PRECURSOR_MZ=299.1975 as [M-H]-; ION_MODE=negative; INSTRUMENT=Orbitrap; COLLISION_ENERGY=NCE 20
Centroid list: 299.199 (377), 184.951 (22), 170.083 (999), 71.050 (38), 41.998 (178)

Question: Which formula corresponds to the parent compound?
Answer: C15H28N2O4
Question: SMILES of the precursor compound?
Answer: CC(C)C1CN(C(=O)NCCC2(O)CCOCC2)CCO1
